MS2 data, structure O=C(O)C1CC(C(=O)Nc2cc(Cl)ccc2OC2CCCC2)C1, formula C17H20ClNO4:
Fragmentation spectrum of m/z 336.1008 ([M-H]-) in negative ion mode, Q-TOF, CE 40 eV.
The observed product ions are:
     mass intensity     label
=============================
  106.030        28   C6H4NO-
  125.025        65   C6H5O3-
  140.999       544
  142.007       999 C6H5ClNO-
  167.986       132 C7H3ClNO2-
  196.017        34 C9H7ClNO2-
  206.038       124 C11H9ClNO-
  224.048        52 C11H11ClNO2-
  250.028       113 C12H9ClNO3-
